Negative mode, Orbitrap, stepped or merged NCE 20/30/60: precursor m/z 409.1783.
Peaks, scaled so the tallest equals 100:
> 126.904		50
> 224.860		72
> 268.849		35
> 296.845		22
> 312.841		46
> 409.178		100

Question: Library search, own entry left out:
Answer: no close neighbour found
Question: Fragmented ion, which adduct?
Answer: [M+Cl]-
Question: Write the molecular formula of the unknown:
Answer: C22H30O5
Question: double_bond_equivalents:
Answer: 8
